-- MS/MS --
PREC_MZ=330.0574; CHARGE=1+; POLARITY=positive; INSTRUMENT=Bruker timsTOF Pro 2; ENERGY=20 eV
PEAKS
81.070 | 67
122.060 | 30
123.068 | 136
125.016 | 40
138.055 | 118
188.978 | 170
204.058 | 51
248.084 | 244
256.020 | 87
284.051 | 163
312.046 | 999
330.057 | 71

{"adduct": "[M+H]+", "fragments": "312.046 C14H15ClNO3S+, 284.051 C13H15ClNO2S+, 188.978 C7H6ClO2S+", "neutral_losses": "H2O (water) to 312.046, CH2O2 (formic acid (or H2O + CO)) to 284.051", "formula": "C14H16ClNO4S", "rdbe": "7", "groups": "carboxylic acid; sulfonamide; benzene ring; pyrrolidine; aryl chloride", "smiles": "c1c(C)ccc(Cl)c1S(=O)(=O)N1C2CCC1C(C(=O)O)C2"}
